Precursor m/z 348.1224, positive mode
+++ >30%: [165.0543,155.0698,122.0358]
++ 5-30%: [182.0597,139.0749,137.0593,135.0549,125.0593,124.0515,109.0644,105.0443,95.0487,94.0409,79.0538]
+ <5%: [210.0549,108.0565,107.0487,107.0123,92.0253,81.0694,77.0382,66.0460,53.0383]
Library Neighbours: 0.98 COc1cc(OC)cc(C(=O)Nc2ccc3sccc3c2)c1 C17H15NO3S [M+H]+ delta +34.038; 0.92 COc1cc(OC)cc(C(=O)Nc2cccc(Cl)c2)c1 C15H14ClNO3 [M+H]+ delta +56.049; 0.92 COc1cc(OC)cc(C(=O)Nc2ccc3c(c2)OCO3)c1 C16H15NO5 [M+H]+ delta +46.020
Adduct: [M+H]+
Formula: C21H17NO4
Smiles: COc1cc(OC)cc(C(=O)Nc2ccc3c(c2)oc2ccccc23)c1
Name: N-dibenzofuran-3-yl-3,5-dimethoxybenzamide
Instrument: Orbitrap ID-X
Collision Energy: 60% (normalized)
